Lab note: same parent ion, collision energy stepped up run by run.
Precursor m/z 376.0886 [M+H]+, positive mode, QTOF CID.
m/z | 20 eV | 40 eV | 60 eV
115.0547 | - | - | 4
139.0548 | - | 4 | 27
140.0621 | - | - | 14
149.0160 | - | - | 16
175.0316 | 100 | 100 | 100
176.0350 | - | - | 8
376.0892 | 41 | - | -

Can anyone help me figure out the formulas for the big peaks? 175.0316 C11H8Cl+, 140.0621 C11H8+, 139.0548 C11H7+
State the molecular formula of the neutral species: C18H18ClN3O2S
Proposed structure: O=c1[nH]nc(SCc2cc(Cl)cc3ccccc23)n1CC1CCCO1
